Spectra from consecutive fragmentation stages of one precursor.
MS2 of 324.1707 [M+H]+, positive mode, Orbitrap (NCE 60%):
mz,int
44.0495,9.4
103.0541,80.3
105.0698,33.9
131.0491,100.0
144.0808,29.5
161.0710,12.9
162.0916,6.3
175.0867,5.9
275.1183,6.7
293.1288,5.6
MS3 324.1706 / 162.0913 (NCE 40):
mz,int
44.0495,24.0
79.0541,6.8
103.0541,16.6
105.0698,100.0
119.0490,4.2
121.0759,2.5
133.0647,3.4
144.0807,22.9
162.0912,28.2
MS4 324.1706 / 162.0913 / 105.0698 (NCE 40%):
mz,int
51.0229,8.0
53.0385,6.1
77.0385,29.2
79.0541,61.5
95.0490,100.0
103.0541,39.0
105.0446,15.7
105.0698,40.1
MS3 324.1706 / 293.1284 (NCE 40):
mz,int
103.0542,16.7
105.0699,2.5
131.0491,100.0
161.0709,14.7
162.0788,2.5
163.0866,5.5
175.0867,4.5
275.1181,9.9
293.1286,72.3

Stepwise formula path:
C19H22N3O2+, minus C9H10N2O gives C10H12NO+, minus C2H3NO gives C8H9+
C19H22N3O2+, minus CH5N gives C18H17N2O2+
1. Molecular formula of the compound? C19H21N3O2
2. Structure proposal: c1(NC(=O)c2ccccc2CCNC)ccc2c(c1)CCC(=O)N2
